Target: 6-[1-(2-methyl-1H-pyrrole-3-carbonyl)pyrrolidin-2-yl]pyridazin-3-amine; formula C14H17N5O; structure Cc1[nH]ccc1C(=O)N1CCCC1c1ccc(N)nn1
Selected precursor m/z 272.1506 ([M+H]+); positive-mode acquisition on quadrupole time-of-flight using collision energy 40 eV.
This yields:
+ (≤ 5 %)	70.0657, 80.0500, 133.0640, 146.0719
++ (5–30 %)	136.0876, 148.0877, 165.1142
+++ (> 30 %)	96.0560, 108.0451
CCS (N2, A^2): 162.8
